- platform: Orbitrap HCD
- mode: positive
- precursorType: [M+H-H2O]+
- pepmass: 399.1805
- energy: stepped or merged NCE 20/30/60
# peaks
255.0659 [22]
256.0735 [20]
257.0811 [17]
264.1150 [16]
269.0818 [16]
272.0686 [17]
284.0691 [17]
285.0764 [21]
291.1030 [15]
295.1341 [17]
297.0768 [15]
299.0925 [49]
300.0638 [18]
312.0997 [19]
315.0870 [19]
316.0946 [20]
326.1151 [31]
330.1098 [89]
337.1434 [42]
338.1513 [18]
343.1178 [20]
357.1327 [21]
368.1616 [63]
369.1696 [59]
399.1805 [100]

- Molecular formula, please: C23H28O7
- NP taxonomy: Shikimates and Phenylpropanoids > Lignans
- Substructure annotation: alcohol; methoxy; benzene ring
- Structure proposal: COc1cc2c(c(OC)c1OC)-c1c(cc3c(c1OC)OCO3)CC(C)C(C)(O)C2
- Compound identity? Schisandrol B
